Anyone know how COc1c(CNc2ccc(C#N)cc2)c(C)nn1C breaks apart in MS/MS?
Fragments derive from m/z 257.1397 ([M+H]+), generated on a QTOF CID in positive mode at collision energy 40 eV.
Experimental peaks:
94.0658  8 = C6H8N+;
96.0450  9 = C5H6NO+;
97.0768  9 = C5H9N2+;
98.0608  26;
111.0558  9 = C5H7N2O+;
111.0924  14 = C6H11N2+;
112.0636  28 = C5H8N2O+;
124.0636  100 = C6H8N2O+;
125.0713  41 = C6H9N2O+;
127.0874  32 = C6H11N2O+;
131.0608  48 = C8H7N2+;
139.0871  87 = C7H11N2O+
